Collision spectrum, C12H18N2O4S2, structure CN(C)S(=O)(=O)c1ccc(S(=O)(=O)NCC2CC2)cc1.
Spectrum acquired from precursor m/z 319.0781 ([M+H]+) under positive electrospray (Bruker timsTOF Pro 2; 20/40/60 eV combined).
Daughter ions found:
High (> 30 %): 274.0211 319.0780
Mid (5–30 %): 75.0233 127.0542 128.0623 129.0694 130.0663 138.9853 184.0171 210.0588 238.0652
Low (≤ 5 %): 91.0543 115.0546 131.0733 139.9928 156.0121
Ion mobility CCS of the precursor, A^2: 177.2
